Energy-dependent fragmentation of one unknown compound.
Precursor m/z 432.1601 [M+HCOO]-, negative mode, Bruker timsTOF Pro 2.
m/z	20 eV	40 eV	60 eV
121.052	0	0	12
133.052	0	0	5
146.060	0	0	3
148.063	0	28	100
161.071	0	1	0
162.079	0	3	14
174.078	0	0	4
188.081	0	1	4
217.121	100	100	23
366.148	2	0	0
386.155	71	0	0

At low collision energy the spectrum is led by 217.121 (C10H13N6-); at high energy, 148.063 (C6H6N5-) takes over.
fragments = 386.155 C18H18F2N7O-; 217.121 C10H13N6-; 162.079 C7H8N5-; 148.063 C6H6N5-; 121.052 C5H5N4-
formula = C18H19F2N7O
smiles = Cn1ncc2c(N3CCN(C(=O)NCc4ccc(F)cc4F)CC3)ncnc21
